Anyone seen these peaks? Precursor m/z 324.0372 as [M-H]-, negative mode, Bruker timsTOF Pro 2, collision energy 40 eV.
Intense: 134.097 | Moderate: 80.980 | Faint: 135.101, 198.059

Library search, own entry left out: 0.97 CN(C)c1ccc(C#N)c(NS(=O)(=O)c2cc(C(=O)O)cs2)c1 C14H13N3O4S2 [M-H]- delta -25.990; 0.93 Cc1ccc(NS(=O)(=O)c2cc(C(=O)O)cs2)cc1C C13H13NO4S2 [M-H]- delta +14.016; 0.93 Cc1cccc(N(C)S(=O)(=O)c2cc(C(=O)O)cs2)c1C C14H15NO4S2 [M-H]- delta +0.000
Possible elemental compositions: C14H15NO4S2 (+0.7 ppm), C7H12F4N3O5P (-1.8 ppm), C9H15F4NO3S2 (+4.7 ppm), C7H18ClFN3O4PS (+5.1 ppm); 80 CHNOPSFCl formulas within 10 ppm
So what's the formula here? C14H15NO4S2
Which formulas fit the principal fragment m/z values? 134.097 C9H12N-, 80.980 C4HS-
Can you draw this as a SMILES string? c1(C)cc(C)cc(N(C)S(=O)(=O)c2cc(C(=O)O)cs2)c1
